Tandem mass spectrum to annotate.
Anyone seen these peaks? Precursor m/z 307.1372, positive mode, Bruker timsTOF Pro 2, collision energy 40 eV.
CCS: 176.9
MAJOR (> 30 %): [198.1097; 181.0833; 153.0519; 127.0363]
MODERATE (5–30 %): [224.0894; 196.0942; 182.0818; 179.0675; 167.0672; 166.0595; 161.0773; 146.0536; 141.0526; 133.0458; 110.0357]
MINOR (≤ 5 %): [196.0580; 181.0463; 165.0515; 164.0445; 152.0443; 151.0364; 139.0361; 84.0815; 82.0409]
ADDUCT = [M+H]+
NEUTRAL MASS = 306.1292
FRAGMENTS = 198.1097 C11H14F2N+; 181.0833 C11H11F2+; 167.0672 C10H9F2+; 166.0595 C10H8F2+; 153.0519 C9H7F2+; 141.0526 C8H7F2+; 127.0363 C7H5F2+; 110.0357 C4H4N3O+
FORMULA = C15H16F2N4O
RDBE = 9
NAME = 4-(3,4-difluorophenyl)-N-(1H-pyrazol-4-yl)piperidine-1-carboxamide
SMILES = O=C(Nc1cn[nH]c1)N1CCC(c2ccc(F)c(F)c2)CC1
